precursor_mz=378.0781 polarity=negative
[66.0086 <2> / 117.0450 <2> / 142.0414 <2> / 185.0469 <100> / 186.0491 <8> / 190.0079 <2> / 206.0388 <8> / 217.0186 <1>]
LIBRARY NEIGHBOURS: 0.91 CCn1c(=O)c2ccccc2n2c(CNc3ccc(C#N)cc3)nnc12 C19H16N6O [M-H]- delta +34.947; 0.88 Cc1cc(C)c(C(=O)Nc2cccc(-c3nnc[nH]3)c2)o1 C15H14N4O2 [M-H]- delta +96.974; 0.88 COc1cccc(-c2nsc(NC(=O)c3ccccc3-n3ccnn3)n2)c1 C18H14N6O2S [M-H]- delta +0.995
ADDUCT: [M-H]-
CANDIDATE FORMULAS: C17H13N7O2S (+0.6 ppm), C11H24Cl2FN5S2 (+5.2 ppm), C11H22ClNO11 (-7.3 ppm), C18H18ClNO6 (+8.2 ppm), C14H14F5N5S (-9.6 ppm); 144 CHNOPSFCl formulas within 10 ppm
FORMULA: C17H13N7O2S
GROUPS: amide; methoxy; benzene ring
SMILES: COc1cccc(-c2nsc(NC(=O)c3ccccc3-n3cnnn3)n2)c1
INSTRUMENT: Bruker timsTOF Pro 2
COLLISION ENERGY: 40 eV
CCS: 203.2
